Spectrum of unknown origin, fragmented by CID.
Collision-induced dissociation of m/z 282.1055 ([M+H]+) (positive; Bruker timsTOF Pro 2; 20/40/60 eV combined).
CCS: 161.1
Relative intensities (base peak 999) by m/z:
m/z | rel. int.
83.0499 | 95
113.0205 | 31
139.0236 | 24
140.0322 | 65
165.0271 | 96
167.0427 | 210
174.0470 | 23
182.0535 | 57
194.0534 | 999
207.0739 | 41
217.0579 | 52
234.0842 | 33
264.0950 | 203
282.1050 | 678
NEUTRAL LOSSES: H2O (water) to 264.0950; C4H8O2 (C4H8O2) to 194.0534
FORMULA: C13H13F2N3O2
SMILES: OC1(CNc2ncnc3cc(F)c(F)cc23)CCOC1
NAME: 3-{[(6,7-difluoroquinazolin-4-yl)amino]methyl}oxolan-3-ol
